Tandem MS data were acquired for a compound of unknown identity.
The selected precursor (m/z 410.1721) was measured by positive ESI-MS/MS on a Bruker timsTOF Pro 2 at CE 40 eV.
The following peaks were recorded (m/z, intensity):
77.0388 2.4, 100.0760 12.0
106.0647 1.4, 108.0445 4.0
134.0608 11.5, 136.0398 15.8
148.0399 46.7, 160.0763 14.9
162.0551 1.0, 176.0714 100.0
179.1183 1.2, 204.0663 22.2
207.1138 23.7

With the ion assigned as [M+H]+, the free molecule has mass 410.1721 - 1.0073 = 409.1648.
10 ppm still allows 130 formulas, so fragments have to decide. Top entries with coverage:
C19H24FN3O6 -0.2 ppm, 99%
C15H23N9O3S +0.9 ppm, 99%
C12H24FN9O4S -1.9 ppm, 91%
C22H23N3O5 +2.6 ppm, 99%
Candidate C22H23N3O5 preferred (+2.6 ppm, RDBE 13); candidates such as C19H24FN3O6 achieve the same coverage only with more heteroatom kinds.
Interpreting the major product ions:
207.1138 C11H15N2O2+, loss of C11H9NO3
204.0663 C11H10NO3+, loss of C11H14N2O2
176.0714 C10H10NO2+, loss of C12H14N2O3
160.0763 C10H10NO+, loss of C12H14N2O4
148.0399 C8H6NO2+, loss of C14H18N2O3
136.0398 C7H6NO2+, loss of C15H18N2O3
134.0608 C8H8NO+, loss of C14H16N2O4
108.0445 C6H6NO+, loss of C16H18N2O4
100.0760 C5H10NO+, loss of C17H14N2O4
Give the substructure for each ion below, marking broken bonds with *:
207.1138 *N1CC(C(=O)N(C)C)Oc2ccccc21
204.0663 *C(=O)CCCn1c(=O)oc2ccccc21
176.0714 *CCCn1c(=O)oc2ccccc21
148.0399 *Cn1c(=O)oc2ccccc21
The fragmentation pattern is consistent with CN(C)C(=O)C1CN(C(=O)CCCn2c(=O)oc3ccccc32)c2ccccc2O1, formula C22H23N3O5.
